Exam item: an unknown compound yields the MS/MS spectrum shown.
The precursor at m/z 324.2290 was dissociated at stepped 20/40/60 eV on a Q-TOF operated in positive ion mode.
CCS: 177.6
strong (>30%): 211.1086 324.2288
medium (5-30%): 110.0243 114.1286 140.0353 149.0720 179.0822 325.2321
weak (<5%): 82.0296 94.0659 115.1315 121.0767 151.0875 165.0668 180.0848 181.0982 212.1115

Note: [M+H]+ assumed; M = 324.2290 - 1.0073 = 323.2217 Da.
10 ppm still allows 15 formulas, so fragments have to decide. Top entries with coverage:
C17H29N3O3 +2.6 ppm, 86%
C15H31F2N3S +3.2 ppm, 54%
C12H30ClN7O +5.2 ppm, 71%
C11H30N7O2P +5.8 ppm, 49%
C22H29NO -9.9 ppm, 19%
Top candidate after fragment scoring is C17H29N3O3 at +2.6 ppm with RDBE 5.
Product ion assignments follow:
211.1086 C10H15N2O3+, loss of C7H15N
181.0982 C9H13N2O2+, loss of C8H17NO
179.0822 C9H11N2O2+, loss of C8H19NO
149.0720 C8H9N2O+, loss of C9H21NO2
140.0353 C6H6NO3+, loss of C11H24N2
114.1286 C7H16N+, loss of C10H14N2O3
110.0243 C5H4NO2+, loss of C12H26N2O
Here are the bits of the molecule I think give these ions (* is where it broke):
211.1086 *C(C)(C)CNC(=O)c1conc1COC
181.0982 *Cc1nocc1C(=O)NCC(*)(C)C
179.0822 *Cc1nocc1C(=O)NCC(*)(C)C
140.0353 *C(=O)c1conc1COC
Result: N-[2-(3-ethylpiperidin-1-yl)-2-methylpropyl]-3-(methoxymethyl)-1,2-oxazole-4-carboxamide | C17H29N3O3 | CCC1CCCN(C(C)(C)CNC(=O)c2conc2COC)C1
